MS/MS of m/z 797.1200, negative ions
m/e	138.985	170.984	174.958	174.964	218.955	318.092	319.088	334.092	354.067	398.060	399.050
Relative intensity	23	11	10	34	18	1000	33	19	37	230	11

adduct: [2M-H]-
neutral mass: 399.0656
formula: C16H18ClN3O5S
fragments: 318.092 C15H16N3O3S-
name: 2-chloro-4-{[5-methyl-1-(oxan-4-yl)-1H-pyrazol-4-yl]sulfamoyl}benzoic acid
smiles: Cc1c(NS(=O)(=O)c2ccc(C(=O)O)c(Cl)c2)cnn1C1CCOCC1
instrument: Bruker timsTOF Pro 2
collision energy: 60 eV
ccs: 269.8
